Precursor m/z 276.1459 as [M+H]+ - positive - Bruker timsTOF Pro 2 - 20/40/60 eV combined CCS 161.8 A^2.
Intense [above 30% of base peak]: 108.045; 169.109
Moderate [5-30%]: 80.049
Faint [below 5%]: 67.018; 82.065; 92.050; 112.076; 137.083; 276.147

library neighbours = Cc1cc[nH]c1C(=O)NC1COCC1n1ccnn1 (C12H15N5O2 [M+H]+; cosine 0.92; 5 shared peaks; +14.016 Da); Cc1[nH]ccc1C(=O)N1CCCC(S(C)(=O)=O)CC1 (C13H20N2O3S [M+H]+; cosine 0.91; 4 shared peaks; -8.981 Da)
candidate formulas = C13H17N5O2 (+1.4 ppm), C8H20F3N5S (-1.9 ppm), C12H21NO6 (+6.3 ppm); 11 CHNOPSFCl formulas within 10 ppm
formula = C13H17N5O2
fragments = 169.109 C7H13N4O+; 137.083 C6H9N4+; 108.045 C6H6NO+; 80.049 C5H6N+
rdbe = 8
smiles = [nH]1cc(C2CN(C(=O)c3cc[nH]c3C)CC2OC)nn1
